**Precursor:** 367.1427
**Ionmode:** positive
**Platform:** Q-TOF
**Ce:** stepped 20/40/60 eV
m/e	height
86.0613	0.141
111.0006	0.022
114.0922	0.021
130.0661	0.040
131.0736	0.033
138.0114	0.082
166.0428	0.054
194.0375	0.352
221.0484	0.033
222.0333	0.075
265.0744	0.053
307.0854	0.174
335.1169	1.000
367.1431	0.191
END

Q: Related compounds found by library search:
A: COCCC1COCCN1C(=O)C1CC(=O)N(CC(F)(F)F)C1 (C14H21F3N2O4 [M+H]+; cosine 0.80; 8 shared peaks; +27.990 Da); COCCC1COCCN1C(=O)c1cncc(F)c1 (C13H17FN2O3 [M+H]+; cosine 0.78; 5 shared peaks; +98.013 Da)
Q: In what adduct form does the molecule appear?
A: [M+H]+
Q: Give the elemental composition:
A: C18H23ClN2O4
Q: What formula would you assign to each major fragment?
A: 335.1169 C17H20ClN2O3+, 307.0854 C15H16ClN2O3+, 194.0375 C10H9ClNO+
Q: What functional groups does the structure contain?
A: amide; lactam; methoxy; benzene ring; morpholine; aryl chloride
Q: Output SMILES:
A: c1(Cl)ccc(N2CCC(C(=O)N3CCOCC3CCOC)C2=O)cc1
Q: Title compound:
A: 1-(4-chlorophenyl)-3-[3-(2-methoxyethyl)morpholine-4-carbonyl]pyrrolidin-2-one
